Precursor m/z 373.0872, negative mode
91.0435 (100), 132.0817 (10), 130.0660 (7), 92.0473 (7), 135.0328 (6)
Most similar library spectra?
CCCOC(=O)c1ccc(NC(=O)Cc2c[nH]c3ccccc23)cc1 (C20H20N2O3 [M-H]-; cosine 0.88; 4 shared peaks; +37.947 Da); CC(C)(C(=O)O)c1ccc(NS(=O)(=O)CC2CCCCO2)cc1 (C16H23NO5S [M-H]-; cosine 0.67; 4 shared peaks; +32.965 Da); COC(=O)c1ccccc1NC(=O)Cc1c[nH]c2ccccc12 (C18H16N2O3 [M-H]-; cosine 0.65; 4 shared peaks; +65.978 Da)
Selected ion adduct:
[M-H]-
Anyone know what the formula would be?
C18H18N2O5S
Assign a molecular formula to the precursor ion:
C18H17N2O5S-
Identify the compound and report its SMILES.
NS(=O)(=O)c1ccc(C(=O)OCC(=O)N2CCCc3ccccc32)cc1
Which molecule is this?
2-oxo-2-(1,2,3,4-tetrahydroquinolin-1-yl)ethyl 4-sulfamoylbenzoate
MS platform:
Bruker timsTOF Pro 2
Energy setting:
60 eV
CCS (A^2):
184.8
